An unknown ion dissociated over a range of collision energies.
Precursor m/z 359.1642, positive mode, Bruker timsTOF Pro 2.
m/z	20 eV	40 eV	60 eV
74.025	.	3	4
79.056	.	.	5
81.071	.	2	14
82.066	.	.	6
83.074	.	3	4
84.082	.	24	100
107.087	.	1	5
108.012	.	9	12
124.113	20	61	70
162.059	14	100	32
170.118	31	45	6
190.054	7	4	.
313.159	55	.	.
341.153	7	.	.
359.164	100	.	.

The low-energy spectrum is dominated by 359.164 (C16H27N2O5S+), the high-energy spectrum by 84.082 (C5H10N+).
Which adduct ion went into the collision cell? [M+H]+. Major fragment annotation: 313.159 C15H25N2O3S+; 170.118 C9H16NO2+; 162.059 C6H12NO2S+; 124.113 C8H14N+; 108.012 C2H6NO2S+; 84.082 C5H10N+; 81.071 C6H9+. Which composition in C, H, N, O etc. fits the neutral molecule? C16H26N2O5S. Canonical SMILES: CS(=O)(=O)N1CCCC(C(=O)N2C(C(=O)O)CC3CCCCC32)C1.
